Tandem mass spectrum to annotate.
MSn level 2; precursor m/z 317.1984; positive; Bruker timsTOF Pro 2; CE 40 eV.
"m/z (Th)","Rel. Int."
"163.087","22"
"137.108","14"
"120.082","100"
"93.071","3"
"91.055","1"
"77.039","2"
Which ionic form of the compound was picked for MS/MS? [M+H]+. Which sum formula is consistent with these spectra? C17H24N4O2. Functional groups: lactam, urea, pyridine. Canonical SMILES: Cc1ccc(CNC(=O)NCC2CC(=O)N(C3CC3)C2)nc1C. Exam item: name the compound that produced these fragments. 3-[(1-cyclopropyl-5-oxopyrrolidin-3-yl)methyl]-1-[(5,6-dimethylpyridin-2-yl)methyl]urea.
